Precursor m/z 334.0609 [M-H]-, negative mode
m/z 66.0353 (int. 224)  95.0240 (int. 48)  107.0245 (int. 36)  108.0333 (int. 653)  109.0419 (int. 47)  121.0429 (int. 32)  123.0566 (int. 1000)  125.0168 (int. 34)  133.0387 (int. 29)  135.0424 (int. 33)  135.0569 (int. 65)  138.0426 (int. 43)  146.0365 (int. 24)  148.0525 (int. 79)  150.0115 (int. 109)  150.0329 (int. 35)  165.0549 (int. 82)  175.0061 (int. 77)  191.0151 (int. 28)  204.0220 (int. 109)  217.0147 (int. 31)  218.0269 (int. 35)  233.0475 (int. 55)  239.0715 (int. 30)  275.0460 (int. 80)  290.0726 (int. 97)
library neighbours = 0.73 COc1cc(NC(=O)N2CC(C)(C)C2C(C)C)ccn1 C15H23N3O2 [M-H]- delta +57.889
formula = C15H14ClN3O4
fragments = 290.0726 C14H13ClN3O2-; 150.0115 C8H5ClN-; 148.0525 C7H6N3O-; 107.0245 C5H3N2O-; 95.0240 C4H3N2O-
smiles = c1(CN(CC(=O)O)C(=O)c2ccc(=O)n(C)n2)ccc(Cl)cc1
instrument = Bruker timsTOF Pro 2
collision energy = 40 eV
ccs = 181.4
